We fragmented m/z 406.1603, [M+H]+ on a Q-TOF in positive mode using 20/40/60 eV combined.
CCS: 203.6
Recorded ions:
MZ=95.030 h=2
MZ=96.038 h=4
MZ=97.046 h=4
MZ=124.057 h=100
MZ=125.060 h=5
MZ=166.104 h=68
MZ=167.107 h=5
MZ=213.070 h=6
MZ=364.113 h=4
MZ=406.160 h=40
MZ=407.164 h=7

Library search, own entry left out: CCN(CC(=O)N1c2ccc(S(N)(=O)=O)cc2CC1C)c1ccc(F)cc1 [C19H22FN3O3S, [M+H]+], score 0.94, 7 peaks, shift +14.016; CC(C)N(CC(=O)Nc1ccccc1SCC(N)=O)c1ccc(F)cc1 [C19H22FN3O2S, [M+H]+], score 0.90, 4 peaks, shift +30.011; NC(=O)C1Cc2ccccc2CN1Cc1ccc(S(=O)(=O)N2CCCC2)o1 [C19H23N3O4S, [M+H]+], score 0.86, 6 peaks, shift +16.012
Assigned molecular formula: C20H24FN3O3S
Q: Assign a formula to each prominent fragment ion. 364.113 C17H19FN3O3S+, 166.104 C10H13FN+, 124.057 C7H7FN+
How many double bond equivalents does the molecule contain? 10
Assigned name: 1-{2-[(4-fluorophenyl)(propan-2-yl)amino]acetyl}-2-methyl-2,3-dihydro-1H-indole-5-sulfonamide
Output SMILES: CC(C)N(CC(=O)N1c2ccc(S(N)(=O)=O)cc2CC1C)c1ccc(F)cc1
